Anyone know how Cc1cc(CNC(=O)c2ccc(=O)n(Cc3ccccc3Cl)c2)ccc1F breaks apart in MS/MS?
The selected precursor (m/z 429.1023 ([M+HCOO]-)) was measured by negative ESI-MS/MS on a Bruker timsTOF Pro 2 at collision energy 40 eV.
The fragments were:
136.057; 14 "C8H7FN-"
154.066; 3 "C11H8N-"
164.052; 7 "C9H7FNO-"
173.077; 5
176.027; 3
180.044; 2
182.061; 50 "C12H8NO-"
216.022; 100 "C12H7ClNO-"
216.083; 62
218.038; 32 "C12H9ClNO-"
341.087; 2 "C19H15ClFN2O-"
347.120; 9 "C21H16FN2O2-"
381.080; 27
383.096; 30 "C21H17ClFN2O2-"
Ion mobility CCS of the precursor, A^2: 273.2
